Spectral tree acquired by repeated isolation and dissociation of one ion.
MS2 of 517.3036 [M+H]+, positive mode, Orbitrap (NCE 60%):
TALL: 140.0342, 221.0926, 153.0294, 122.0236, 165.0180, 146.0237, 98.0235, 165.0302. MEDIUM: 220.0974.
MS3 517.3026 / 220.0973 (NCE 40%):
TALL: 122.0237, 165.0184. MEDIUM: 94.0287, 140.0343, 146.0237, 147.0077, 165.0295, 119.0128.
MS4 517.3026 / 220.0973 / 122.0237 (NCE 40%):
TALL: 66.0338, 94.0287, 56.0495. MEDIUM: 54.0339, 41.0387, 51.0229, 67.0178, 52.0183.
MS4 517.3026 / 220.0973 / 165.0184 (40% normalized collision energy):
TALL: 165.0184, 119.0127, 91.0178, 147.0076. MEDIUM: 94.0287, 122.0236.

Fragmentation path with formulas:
C27H41N4O6+, minus C15H27N3O3 gives C12H14NO3+, minus C6H10O gives C6H4NO2+
{"formula": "C27H40N4O6", "name": "DiBAC4(3)", "smiles": "CCCCN1C(=O)C(=CC=CC2C(=O)N(CCCC)C(=O)N(CCCC)C2=O)C(=O)N(CCCC)C1=O"}
